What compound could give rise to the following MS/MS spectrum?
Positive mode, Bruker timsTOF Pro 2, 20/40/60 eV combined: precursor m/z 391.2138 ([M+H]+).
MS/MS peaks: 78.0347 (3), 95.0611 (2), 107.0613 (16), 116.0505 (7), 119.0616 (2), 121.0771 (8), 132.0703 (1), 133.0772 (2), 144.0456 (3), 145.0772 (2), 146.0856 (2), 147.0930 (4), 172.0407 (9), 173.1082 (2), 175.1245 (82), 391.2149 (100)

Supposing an [M+H]+ ion, M works out to 391.2138 - 1.0073 = 390.2065 Da.
10 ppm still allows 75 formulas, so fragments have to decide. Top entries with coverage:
C20H27FN4O3 -0.5 ppm, 97%
C21H31N2O3P -1.8 ppm, 96%
C22H31ClN2O2 -2.3 ppm, 96%
C23H26N4O2 +2.4 ppm, 96%
C13H24F2N10O2 +3.5 ppm, 91%
Equal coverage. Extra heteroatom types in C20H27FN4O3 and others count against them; C23H26N4O2 stands (+2.4 ppm, RDBE 13).
Diagnostic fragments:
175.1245 C11H15N2+, loss of C12H12N2O2
172.0407 C10H6NO2+, loss of C13H21N3
147.0930 C9H11N2+, loss of C14H16N2O2
121.0771 C7H9N2+, loss of C16H18N2O2
116.0505 C8H6N+, loss of C15H21N3O2
107.0613 C6H7N2+, loss of C17H20N2O2
78.0347 C5H4N+, loss of C18H23N3O2
These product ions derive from CCN(CC1CCN(c2ccccn2)CC1)C(=O)c1coc(-c2ccccc2)n1, molecular formula C23H26N4O2.
